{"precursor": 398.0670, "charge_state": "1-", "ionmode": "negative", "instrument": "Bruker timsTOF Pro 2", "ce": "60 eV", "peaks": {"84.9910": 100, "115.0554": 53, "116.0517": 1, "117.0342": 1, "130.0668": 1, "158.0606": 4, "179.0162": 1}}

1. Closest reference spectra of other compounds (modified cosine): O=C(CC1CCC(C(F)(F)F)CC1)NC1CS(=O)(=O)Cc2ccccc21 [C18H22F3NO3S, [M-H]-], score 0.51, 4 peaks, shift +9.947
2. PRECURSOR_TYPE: [M-H]-
3. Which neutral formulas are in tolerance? C14H15FN5O6P (-0.3 ppm), C10H20F3N3O6S2 (-0.7 ppm), C18H16F3NO4S (-2.3 ppm), C18H14ClF4N3O (-4.7 ppm); 194 CHNOPSFCl formulas within 10 ppm
4. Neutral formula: C18H16F3NO4S
5. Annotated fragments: 158.0606 C10H8NO-; 115.0554 C9H7-; 84.9910 CF3O-
6. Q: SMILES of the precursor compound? Cc1cc(C(=O)NC2CS(=O)(=O)Cc3ccccc32)ccc1OC(F)(F)F
